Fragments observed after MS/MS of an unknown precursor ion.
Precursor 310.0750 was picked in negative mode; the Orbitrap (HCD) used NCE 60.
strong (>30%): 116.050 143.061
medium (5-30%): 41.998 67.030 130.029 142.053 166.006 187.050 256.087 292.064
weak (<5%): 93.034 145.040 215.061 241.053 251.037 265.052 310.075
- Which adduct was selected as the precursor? [M-H]-
- Neutral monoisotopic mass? 311.0825
- What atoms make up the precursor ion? C17H13ClN3O-
- Substructure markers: 41.998 = cyanate
- Empirical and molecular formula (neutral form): C17H14ClN3O
- Elucidated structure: Cc1c(Cl)cccc1NC(=O)c1ccc(-n2cccn2)cc1
